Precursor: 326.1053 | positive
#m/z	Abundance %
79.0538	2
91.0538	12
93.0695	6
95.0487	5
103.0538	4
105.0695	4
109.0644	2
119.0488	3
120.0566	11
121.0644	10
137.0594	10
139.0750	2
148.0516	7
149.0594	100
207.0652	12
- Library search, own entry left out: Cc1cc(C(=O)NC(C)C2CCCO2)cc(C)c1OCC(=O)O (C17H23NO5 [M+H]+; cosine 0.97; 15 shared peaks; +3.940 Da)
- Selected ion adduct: [M+H]+
- What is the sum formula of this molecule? C15H19NO5S
- Detected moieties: carboxylic acid; amide; benzene ring
- Which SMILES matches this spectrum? Cc1cc(C(=O)N2CC[S+]([O-])CC2)cc(C)c1OCC(=O)O
- Instrument: Orbitrap ID-X
- Collision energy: NCE 60%
